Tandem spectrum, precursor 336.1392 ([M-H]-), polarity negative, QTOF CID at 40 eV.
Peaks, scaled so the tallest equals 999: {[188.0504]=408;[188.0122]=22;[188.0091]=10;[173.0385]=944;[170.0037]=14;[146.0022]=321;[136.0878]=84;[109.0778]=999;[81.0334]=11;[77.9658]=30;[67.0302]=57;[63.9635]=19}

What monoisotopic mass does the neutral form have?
337.1460
Calculated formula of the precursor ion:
C16H22N3O3S-
Fragment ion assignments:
173.0385 C6H9N2O2S-, 146.0022 C3H4N3O2S-, 109.0778 C6H9N2-, 67.0302 C3H3N2-
Assignment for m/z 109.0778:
C6H9N2-
The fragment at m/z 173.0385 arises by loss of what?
C10H13NO
What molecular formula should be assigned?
C16H23N3O3S
Rings/DBs:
7
Can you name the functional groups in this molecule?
alcohol, sulfonamide, benzene ring, imidazole
Molecular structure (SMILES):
CC(c1ccccc1)C(CO)NS(=O)(=O)c1cn(C(C)C)cn1
Assigned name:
N-(1-hydroxy-3-phenylbutan-2-yl)-1-(propan-2-yl)-1H-imidazole-4-sulfonamide
